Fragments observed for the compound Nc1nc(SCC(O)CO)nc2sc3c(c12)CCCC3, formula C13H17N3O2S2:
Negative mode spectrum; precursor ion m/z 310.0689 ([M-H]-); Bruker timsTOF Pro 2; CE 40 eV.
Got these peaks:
m/z: 150.0386 176.0418 177.0484 202.0450 204.0609 220.0557 236.0326 250.0481
INTENSITY: 1.00 0.21 0.29 0.34 0.14 0.13 0.50 0.37
CCS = 171.7
